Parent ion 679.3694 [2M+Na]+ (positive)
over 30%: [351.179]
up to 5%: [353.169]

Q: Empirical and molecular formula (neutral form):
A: C18H24N4O2
Q: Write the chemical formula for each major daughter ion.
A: 351.179 C18H24N4NaO2+
Q: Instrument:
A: Bruker timsTOF Pro 2
Q: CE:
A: stepped 20/40/60 eV
Q: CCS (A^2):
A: 254.0
